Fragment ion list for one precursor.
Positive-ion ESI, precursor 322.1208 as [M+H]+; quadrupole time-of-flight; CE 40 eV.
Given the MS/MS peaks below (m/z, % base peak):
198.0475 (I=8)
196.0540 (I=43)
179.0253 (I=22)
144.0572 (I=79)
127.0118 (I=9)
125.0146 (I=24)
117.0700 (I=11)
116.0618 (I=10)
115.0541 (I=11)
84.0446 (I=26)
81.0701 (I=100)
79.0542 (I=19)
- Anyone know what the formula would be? C17H20ClNO3
- Putative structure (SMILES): O=C(O)C1CCC(NC(=O)C2CC2c2ccccc2Cl)CC1
